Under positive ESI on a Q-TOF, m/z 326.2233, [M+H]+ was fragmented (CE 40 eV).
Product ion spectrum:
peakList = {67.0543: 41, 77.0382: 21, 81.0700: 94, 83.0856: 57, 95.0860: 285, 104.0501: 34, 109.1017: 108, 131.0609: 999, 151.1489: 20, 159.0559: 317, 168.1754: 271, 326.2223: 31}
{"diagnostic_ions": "77.0382 = phenyl", "formula": "C20H27N3O", "rdbe": "9", "smiles": "O=C(Cc1n[nH]c2ccccc12)N1CCCC1CC1CCCCC1"}
